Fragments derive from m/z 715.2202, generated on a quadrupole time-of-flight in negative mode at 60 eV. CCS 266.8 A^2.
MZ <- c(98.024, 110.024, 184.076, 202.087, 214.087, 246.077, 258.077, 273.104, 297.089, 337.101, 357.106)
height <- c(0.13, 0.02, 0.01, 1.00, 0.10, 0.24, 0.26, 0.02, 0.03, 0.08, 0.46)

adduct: [2M-H]-
formula: C16H17F3N2O4
fragments: 357.106 C16H16F3N2O4-, 258.077 C14H12NO4-, 202.087 C12H12NO2-
smiles: O=C(O)c1cccc(CCNC(=O)C2CC(=O)N(CC(F)(F)F)C2)c1
